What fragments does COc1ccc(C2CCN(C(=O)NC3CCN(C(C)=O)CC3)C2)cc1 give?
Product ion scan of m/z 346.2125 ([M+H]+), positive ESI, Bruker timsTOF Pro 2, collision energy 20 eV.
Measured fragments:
       Ion m/z  Intensity [%]
       346.213             48
       204.102            100
       178.123             94
       169.098             44
       161.097             35
       135.044             20
       127.087              5
       126.092              3
       125.107             41
